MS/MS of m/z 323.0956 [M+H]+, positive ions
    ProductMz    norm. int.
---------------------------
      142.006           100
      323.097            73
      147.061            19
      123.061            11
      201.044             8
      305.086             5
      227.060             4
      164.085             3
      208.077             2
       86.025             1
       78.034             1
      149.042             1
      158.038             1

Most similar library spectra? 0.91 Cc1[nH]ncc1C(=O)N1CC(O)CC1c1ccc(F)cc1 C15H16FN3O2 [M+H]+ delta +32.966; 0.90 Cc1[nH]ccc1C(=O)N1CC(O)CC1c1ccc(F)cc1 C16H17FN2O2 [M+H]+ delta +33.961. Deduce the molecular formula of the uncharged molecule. C16H16ClFN2O2. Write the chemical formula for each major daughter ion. 201.044 C8H10ClN2O2+, 147.061 C10H8F+, 123.061 C8H8F+. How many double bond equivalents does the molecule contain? 9. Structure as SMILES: Cn1cc(Cl)cc1C(=O)N1CC(O)CC1c1ccc(F)cc1. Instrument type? Bruker timsTOF Pro 2. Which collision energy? 20 eV. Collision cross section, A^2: 172.2.
